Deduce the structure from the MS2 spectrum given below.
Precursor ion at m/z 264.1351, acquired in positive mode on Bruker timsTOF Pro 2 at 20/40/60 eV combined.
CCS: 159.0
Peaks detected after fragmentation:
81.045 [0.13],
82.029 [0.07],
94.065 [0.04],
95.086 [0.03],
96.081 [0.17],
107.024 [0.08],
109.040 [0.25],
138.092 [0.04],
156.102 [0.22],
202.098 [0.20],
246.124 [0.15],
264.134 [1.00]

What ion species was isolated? [M+H]+. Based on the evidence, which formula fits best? C13H17N3O3. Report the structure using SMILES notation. O=C(O)CCC1CCCN(C(=O)c2ccnnc2)C1.
